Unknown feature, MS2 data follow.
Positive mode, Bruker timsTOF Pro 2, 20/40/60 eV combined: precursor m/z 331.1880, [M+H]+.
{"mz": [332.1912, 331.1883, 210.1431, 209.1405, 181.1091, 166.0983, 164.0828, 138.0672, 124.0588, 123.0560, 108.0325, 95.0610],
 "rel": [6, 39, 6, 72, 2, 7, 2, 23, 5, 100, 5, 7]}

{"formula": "C16H22N6O2", "smiles": "CCOc1ccnc(N2CCN(C(=O)c3cn[nH]c3CC)CC2)n1"}
